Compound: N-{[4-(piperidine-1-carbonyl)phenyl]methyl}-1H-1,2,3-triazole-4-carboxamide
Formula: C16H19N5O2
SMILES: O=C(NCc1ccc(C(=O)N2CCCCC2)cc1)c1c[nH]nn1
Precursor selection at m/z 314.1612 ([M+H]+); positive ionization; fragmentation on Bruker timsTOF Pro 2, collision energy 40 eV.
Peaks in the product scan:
# STRONG (above 30% of base peak)
91.054 [C7H7+], 174.128 [C12H16N+], 202.123 [C13H16NO+]
# MEDIUM (5-30%)
84.081 [C5H10N+], 89.039 [C7H5+], 90.046 [C7H6+], 112.076 [C6H10NO+], 118.041, 119.049 [C8H7O+], 134.060 [C8H8NO+], 144.045 [C9H6NO+], 146.060 [C9H8NO+], 160.040 [C9H6NO2+], 173.071 [C10H9N2O+], 184.113 [C13H14N+], 201.067 [C11H9N2O2+], 229.072 [C11H9N4O2+], 245.128 [C14H17N2O2+]
# WEAK (below 5%)
130.065 [C9H8N+], 145.076 [C9H9N2+]
CCS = 182.5
